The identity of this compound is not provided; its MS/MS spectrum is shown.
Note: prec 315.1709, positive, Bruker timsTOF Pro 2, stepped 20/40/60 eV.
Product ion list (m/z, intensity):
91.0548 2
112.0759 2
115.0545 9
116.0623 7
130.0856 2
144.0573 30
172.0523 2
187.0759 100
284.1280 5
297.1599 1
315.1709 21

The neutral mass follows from [M+H]+ as 315.1709 - 1.0073 = 314.1636 Da.
Searched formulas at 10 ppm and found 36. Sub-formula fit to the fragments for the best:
C9H24FN6O3P +1.5 ppm, 71%
C18H22N2O3 +1.8 ppm, 96%
C13H23ClN6O +4.6 ppm, 74%
C9H27N6O2PS -5.6 ppm, 85%
C11H19FN8O2 +6.8 ppm, 96%
Fragment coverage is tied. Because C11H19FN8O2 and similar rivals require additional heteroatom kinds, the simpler C18H22N2O3 is chosen (+1.8 ppm; RDBE 9).
Fragments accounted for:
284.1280 C17H18NO3+, loss of methylamine (CH5N)
187.0759 C12H11O2+, loss of C6H12N2O
144.0573 C10H8O+, loss of C8H15N2O2
116.0623 C9H8+, loss of C9H15N2O3
115.0545 C9H7+, loss of C9H16N2O3
Interpreted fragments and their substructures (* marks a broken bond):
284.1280 *CC(CCC(*)=O)NC(=O)c1coc2ccc(C(C)C)cc12
187.0759 *C(=O)c1coc2ccc(C(C)C)cc12
This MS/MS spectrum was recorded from CC(C)c1ccc2occ(C(=O)NC3CCC(=O)N(C)C3)c2c1, which has the formula C18H22N2O3.
